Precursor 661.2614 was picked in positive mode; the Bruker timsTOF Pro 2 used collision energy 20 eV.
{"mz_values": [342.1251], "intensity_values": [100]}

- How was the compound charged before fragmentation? [2M+Na]+
- What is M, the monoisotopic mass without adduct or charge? 319.1354
- Formula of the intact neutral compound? C16H21N3O2S
